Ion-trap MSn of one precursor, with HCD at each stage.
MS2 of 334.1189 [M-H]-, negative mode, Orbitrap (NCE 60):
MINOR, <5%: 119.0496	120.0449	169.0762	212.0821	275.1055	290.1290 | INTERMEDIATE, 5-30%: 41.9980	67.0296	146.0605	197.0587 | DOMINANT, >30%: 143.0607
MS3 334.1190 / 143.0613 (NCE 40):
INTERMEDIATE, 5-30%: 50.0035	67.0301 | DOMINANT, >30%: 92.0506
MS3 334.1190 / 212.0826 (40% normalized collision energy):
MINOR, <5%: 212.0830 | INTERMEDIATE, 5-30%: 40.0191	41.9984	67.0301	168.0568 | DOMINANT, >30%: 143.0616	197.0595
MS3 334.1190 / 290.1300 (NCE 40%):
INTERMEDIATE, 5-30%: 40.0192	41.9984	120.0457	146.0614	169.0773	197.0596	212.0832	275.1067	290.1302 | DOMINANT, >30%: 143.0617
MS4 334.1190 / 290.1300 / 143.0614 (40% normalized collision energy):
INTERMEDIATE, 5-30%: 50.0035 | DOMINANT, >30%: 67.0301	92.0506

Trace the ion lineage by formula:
C19H16N3O3-, minus C10H9NO3 gives C9H7N2-
C19H16N3O3-, minus C7H6O2 gives C12H10N3O-
C19H16N3O3-, minus CO2 gives C18H16N3O-, minus C9H9NO gives C9H7N2-
What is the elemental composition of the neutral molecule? C19H17N3O3
Which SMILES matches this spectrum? CC(NC(=O)c1ccccc1C(=O)O)c1ccc(-n2ccnc2)cc1
